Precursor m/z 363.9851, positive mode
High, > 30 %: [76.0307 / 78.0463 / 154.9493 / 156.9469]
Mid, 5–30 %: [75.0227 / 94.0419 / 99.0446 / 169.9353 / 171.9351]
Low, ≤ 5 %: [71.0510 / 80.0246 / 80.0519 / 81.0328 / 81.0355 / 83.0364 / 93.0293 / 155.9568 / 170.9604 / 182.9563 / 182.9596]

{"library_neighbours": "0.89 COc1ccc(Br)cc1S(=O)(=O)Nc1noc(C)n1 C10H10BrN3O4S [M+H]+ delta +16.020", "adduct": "[M+H]+", "formula": "C12H14BrNO5S", "fragments": "169.9353 C6H3BrO+, 154.9493 C6H4Br+, 99.0446 C5H7O2+, 81.0328 C5H5O+, 78.0463 C6H6+, 76.0307 C6H4+, 75.0227 C6H3+", "smiles": "COc1ccc(Br)cc1S(=O)(=O)NC1CC(C(=O)O)C1", "instrument": "Bruker timsTOF Pro 2", "collision_energy": "60 eV", "ccs": "171.3"}
